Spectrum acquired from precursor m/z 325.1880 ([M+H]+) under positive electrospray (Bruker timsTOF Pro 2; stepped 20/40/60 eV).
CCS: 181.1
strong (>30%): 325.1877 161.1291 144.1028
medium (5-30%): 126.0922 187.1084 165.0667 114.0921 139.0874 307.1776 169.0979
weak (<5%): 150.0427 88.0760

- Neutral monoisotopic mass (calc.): 324.1798
- Looking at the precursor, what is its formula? C15H25N4O4+
- Main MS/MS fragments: 161.1291 C7H17N2O2+, 144.1028 C7H14NO2+, 126.0922 C7H12NO+
- What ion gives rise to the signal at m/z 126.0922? C7H12NO+
- The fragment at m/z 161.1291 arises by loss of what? C8H8N2O2
- Which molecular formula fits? C15H24N4O4
- How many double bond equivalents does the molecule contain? 6
- Which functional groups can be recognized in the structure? alcohol, methoxy, secondary amine, urea, pyridine, morpholine
- Tentative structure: C1(C)COCC(CO)(CNC(=O)Nc2ccc(OC)nc2C)N1
